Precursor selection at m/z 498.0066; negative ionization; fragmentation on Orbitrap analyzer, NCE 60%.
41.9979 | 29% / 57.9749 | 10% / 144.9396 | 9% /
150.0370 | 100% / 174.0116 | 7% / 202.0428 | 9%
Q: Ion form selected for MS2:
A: [M-H]-
Q: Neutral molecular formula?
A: C21H18BrN5OS2
Q: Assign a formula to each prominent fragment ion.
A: 41.9979 CNO-
Q: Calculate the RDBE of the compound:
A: 15
Q: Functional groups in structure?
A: amide, nitrile, benzene ring, thiophene, pyrazole, aryl bromide
Q: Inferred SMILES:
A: N#Cc1c(NC(=S)NC(=O)c2ccc(Cn3cc(Br)cn3)cc2)sc2c1CCCC2
